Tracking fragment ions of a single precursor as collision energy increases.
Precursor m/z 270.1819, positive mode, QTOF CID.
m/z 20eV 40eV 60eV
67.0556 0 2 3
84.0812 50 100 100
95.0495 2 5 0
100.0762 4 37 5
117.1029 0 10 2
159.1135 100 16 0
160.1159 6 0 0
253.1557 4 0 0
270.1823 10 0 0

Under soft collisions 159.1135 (C7H15N2O2+) leads; under hard collisions 84.0812 (C5H10N+) leads.
ADDUCT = [M+H]+
FORMULA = C13H23N3O3
SMILES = CC(=O)NCC1CN(C(=O)C2(N)CCCC2)CCO1
